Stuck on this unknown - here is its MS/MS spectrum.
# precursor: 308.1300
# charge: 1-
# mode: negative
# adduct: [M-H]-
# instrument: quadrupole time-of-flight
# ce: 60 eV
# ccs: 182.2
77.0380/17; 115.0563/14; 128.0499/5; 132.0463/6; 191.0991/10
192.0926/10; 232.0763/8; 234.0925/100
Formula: C19H19NO3
Smiles: CCC1c2ccccc2CCN1C(=O)c1cccc(C(=O)O)c1
